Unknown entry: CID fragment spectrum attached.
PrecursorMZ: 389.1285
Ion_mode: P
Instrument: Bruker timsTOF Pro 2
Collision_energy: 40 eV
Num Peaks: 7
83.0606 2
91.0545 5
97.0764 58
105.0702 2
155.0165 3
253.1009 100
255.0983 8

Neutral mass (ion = [M+H]+): 389.1285 - 1.0073 = 388.1212 Da.
formula_candidates=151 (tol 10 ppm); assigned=C18H20N4O4S; error=+1.8 ppm; rdbe=11
Annotated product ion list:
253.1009 C12H17N2O2S+, loss of C6H4N2O2
155.0165 C7H7O2S+, loss of C11H14N4O2
97.0764 C5H9N2+, loss of C13H12N2O4S
91.0545 C7H7+, loss of C11H14N4O4S
Confirmed: Cc1ccc(S(=O)(=O)N2CCN(Cc3nc(-c4ccco4)no3)CC2)cc1 (C18H20N4O4S).
